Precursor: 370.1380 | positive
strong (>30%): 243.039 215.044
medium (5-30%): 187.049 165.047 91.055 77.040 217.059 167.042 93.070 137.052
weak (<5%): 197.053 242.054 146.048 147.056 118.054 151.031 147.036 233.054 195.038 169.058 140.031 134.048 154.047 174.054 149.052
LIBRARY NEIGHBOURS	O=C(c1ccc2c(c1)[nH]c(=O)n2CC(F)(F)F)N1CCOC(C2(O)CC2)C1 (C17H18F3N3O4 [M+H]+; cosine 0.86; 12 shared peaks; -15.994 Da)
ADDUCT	[M+H]+
CANDIDATE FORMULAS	C17H18F3N3O3 (+1.9 ppm), C15H15F4N7 (-4.8 ppm), C15H18ClF2N7 (+7.3 ppm), C9H19F4N5O6 (+9.7 ppm); 94 CHNOPSFCl formulas within 10 ppm
FORMULA	C17H18F3N3O3
PRECURSOR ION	C17H19F3N3O3+
SMILES	FC(F)(F)Cn1c(=O)[nH]c2cc(C(=O)N3C4CCC3CC(O)C4)ccc21
INSTRUMENT	Bruker timsTOF Pro 2
COLLISION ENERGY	60 eV
CCS	185.8
